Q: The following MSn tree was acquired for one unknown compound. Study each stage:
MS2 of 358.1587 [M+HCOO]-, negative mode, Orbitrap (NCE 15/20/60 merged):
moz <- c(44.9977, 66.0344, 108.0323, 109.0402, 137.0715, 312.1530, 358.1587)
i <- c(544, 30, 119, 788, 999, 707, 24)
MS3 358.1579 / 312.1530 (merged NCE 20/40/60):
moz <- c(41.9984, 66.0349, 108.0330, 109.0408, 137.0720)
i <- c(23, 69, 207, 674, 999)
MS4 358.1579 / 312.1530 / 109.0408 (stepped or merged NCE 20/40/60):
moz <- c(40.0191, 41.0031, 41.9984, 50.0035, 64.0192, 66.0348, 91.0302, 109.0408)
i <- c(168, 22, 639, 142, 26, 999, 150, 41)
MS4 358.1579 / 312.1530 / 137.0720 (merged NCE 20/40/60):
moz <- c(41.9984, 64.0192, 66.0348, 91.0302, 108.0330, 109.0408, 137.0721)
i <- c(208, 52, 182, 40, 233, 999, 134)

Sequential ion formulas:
C16H22F2N3O4-, minus CH2O2 gives C15H20F2N3O2-, minus C10H15F2NO gives C5H5N2O-
C16H22F2N3O4-, minus CH2O2 gives C15H20F2N3O2-, minus C8H11F2NO gives C7H9N2O-
Deduce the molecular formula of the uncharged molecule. C15H21F2N3O2
Assigned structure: CCOc1cccc(NC(=O)NC2(C)CCC(F)(F)CC2)n1
